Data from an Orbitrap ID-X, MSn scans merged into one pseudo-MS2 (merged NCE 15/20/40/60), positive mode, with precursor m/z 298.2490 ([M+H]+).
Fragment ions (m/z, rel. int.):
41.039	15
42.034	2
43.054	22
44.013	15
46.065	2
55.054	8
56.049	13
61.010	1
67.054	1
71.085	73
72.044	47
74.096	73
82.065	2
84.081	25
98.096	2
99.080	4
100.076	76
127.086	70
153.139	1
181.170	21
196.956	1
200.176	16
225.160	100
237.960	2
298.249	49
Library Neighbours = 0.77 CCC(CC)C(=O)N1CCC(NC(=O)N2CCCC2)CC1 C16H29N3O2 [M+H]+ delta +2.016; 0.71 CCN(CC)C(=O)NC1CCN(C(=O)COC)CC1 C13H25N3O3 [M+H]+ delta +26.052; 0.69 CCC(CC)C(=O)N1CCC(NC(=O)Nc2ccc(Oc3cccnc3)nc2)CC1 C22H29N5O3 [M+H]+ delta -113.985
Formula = C16H31N3O2
Precursor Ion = C16H32N3O2+
Fragments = 225.160 C12H21N2O2+; 127.086 C6H11N2O+; 100.076 C5H10NO+; 84.081 C5H10N+; 74.096 C4H12N+; 72.044 C3H6NO+; 71.085 C5H11+; 43.054 C3H7+
Smiles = C1CN(C(=O)C(CC)CC)CCC1NC(=O)N(CC)CC
